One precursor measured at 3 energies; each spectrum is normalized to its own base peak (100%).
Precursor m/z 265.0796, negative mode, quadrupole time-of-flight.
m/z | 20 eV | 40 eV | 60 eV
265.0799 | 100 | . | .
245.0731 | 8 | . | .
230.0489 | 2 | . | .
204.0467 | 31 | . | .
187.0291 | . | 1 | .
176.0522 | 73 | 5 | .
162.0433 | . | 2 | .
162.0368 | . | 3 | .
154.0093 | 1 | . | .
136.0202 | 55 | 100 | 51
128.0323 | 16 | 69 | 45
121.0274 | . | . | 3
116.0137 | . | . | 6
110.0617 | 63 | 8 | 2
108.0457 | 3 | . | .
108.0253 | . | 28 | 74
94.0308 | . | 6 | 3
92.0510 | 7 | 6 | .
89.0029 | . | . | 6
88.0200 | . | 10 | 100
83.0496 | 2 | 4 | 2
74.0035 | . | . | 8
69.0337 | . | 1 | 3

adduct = [M-H]-
fragments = 136.0202 C7H3FNO-, 128.0323 C6H4F2N-, 110.0617 C6H8NO-, 108.0253 C6H3FN-
formula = C13H12F2N2O2
smiles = Cc1noc(C)c1CC(=O)Nc1cc(F)ccc1F
